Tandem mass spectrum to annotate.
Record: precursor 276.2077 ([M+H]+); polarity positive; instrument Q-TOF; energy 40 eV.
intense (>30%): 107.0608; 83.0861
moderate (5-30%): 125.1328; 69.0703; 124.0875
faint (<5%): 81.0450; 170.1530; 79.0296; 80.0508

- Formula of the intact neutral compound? C16H25N3O
- Molecular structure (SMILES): CC1CC(C(=O)NC(C)c2cnccn2)CC(C)(C)C1
